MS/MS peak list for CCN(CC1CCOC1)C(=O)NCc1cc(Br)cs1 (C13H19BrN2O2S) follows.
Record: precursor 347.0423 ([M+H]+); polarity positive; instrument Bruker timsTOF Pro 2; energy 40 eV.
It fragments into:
strong (>30%): 174.9219 [C5H4BrS+]
medium (5-30%): 83.0502 [C5H7O+] 130.1232 [C7H16NO+]
